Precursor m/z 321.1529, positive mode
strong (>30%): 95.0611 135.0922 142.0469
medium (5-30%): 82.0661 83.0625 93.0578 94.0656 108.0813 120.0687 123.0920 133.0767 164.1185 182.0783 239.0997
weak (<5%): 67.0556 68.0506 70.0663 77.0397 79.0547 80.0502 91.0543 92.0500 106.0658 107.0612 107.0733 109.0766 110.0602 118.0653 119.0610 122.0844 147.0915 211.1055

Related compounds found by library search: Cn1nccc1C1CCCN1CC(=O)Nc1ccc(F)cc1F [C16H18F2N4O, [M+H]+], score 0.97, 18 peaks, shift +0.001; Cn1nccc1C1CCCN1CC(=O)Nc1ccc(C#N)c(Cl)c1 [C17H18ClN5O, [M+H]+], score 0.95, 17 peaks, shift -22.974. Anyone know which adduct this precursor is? [M+H]+. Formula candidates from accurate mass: C18H22ClFN2 (+0.2 ppm), C16H18F2N4O (+2.4 ppm), C8H22F2N6O3S (+4.4 ppm); 35 CHNOPSFCl formulas within 10 ppm. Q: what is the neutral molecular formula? C16H18F2N4O. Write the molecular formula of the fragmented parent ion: C16H19F2N4O+. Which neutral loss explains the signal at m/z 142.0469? C9H13N3O. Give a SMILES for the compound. Cn1nccc1C1CCCN1CC(=O)Nc1ccc(F)c(F)c1. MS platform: Bruker timsTOF Pro 2. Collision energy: 40 eV. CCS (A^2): 173.1.
